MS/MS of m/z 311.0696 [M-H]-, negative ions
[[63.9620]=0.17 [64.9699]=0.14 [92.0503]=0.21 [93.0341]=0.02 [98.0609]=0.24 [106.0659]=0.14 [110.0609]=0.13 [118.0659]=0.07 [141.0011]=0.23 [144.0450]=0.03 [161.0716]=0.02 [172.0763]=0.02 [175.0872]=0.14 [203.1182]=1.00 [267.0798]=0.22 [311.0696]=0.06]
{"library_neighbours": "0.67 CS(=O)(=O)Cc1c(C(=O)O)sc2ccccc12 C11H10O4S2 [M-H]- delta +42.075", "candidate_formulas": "C11H18FO7P (-1.7 ppm), C13H16N2O5S (-3.6 ppm), C12H22FO2PS2 (-4.5 ppm); 36 CHNOPSFCl formulas within 5 ppm", "formula": "C13H16N2O5S", "fragments": "267.0798 C12H15N2O3S-; 141.0011 C6H5O2S-; 98.0609 C5H8NO-", "smiles": "CNC(=O)C1CCCN1S(=O)(=O)c1ccccc1C(=O)O", "instrument": "Orbitrap ID-X, MSn scans merged into one pseudo-MS2", "collision_energy": "stepped or merged NCE 15/20/40/60"}
